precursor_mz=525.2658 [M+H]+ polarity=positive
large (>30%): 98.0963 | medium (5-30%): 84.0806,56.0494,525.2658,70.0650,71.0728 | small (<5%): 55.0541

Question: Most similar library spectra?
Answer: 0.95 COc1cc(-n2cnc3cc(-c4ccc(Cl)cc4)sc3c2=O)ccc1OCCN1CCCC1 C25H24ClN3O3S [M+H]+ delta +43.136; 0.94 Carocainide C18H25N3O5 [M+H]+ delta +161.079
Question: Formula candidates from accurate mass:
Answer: C20H42F2N2O9S (+1.2 ppm), C23H38F6O6 (+2.4 ppm), C27H36N6O3S (+3.0 ppm), C17H40ClF2N8O4P (+3.5 ppm), C26H43F3O3S2 (-3.9 ppm); 152 CHNOPSFCl formulas within 5 ppm
Question: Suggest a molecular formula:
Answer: C27H36N6O3S
Question: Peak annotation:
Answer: 98.0963 C6H12N+, 84.0806 C5H10N+, 71.0728 C4H9N+, 70.0650 C4H8N+, 56.0494 C3H6N+
Question: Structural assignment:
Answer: Cc1cnc(Nc2ccc(OCCN3CCCC3)cc2)nc1Nc1cccc(S(=O)(=O)NC(C)(C)C)c1
Question: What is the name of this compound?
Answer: Fedratinib
Question: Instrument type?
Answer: Orbitrap ID-X
Question: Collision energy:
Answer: merged NCE 20/45/60
